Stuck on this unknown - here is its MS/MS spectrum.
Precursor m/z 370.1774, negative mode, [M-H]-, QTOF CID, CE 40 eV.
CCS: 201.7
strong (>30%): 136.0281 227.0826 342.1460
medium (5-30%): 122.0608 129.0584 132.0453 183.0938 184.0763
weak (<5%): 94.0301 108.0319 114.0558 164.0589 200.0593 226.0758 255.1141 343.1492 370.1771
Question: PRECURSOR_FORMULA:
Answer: C20H24N3O4-
Question: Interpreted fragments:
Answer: 342.1460 C18H20N3O4-; 227.0826 C13H11N2O2-; 184.0763 C12H10NO-; 183.0938 C12H11N2-; 136.0281 C6H4N2O2-; 132.0453 C8H6NO-; 129.0584 C9H7N-; 122.0608 C7H8NO-
Question: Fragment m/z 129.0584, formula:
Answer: C9H7N-
Question: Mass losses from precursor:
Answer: C2H4 (ethylene) to 342.1460
Question: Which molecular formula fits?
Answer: C20H25N3O4
Question: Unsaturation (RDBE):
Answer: 10
Question: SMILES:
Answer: CCC(CO)NC(=O)Cc1ccc(NC(=O)c2coc(C3CCC3)n2)cc1
Question: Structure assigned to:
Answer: 2-cyclobutyl-N-(4-{[(1-hydroxybutan-2-yl)carbamoyl]methyl}phenyl)-1,3-oxazole-4-carboxamide
